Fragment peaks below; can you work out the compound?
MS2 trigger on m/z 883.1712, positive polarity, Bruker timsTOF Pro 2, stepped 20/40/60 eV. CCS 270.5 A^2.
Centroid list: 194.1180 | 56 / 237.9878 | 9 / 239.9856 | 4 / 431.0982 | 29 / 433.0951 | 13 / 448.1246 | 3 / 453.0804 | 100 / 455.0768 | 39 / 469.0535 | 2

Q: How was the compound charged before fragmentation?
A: [2M+Na]+
Q: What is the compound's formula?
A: C19H18ClF3N2O4
Q: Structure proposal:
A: COc1cc2c(cc1OC)CN(C(=O)Cn1cc(C(F)(F)F)cc(Cl)c1=O)CC2
